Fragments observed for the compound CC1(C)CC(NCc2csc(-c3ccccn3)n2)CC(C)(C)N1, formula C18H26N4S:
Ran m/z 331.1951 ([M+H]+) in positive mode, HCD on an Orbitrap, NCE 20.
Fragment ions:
dominant, above 30% of base peak: m/z 58.065 [C3H8N+],140.143 [C9H18N+],331.195 [C18H27N4S+]
intermediate, 5-30%: m/z 192.059 [C9H10N3S+],218.075 [C11H12N3S+]
